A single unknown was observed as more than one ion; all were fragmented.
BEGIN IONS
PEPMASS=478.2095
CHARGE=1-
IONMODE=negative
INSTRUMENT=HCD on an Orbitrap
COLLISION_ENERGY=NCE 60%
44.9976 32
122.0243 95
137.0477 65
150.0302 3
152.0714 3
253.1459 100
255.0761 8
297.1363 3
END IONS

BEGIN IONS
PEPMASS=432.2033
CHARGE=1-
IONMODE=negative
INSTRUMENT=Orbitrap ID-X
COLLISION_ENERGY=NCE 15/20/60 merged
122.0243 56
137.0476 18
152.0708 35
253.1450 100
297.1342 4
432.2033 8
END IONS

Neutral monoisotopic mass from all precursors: 433.2113 from 478.2095 as [M+HCOO]-; 433.2106 from 432.2033 as [M-H]-.
FORMULA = C24H27N5O3
FRAGMENTS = from the [M-H]- precursor, 253.1450 C15H17N4-
NAME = 3-(2,4-DIMETHOXYPHENYL)-1-{3-[6-(PIPERIDIN-1-YL)PYRIDAZIN-3-YL]PHENYL}UREA
SMILES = COc1ccc(NC(=O)Nc2cccc(-c3ccc(N4CCCCC4)nn3)c2)c(OC)c1
